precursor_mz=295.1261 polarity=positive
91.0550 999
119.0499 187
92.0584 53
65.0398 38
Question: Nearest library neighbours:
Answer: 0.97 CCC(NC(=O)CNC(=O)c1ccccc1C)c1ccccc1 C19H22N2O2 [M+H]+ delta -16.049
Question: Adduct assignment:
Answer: [M+H]+
Question: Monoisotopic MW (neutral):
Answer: 294.1180
Question: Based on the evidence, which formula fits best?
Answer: C15H16F2N2O2
Question: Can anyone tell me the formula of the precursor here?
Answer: C15H17F2N2O2+
Question: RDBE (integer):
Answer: 8
Question: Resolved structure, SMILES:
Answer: Cc1ccc(C(=O)NC(C)(C)c2cc(C(F)F)on2)cc1
Question: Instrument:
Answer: Bruker timsTOF Pro 2
Question: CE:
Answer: 60 eV
Question: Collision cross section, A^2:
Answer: 166.8
